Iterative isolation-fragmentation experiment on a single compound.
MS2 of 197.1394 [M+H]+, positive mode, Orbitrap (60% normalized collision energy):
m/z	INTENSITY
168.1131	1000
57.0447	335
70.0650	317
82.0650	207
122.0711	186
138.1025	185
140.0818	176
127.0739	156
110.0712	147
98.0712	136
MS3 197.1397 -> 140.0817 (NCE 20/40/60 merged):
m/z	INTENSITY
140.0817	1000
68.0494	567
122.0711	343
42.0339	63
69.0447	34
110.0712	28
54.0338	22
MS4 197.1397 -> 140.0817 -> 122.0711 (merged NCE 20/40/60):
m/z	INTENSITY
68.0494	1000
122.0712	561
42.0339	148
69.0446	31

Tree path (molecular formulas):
C9H17N4O+ -(C3H7N)-> C6H10N3O+ -(H2O)-> C6H8N3+
formula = C9H16N4O
smiles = Cn1c(CO)nnc1C1CCCNC1
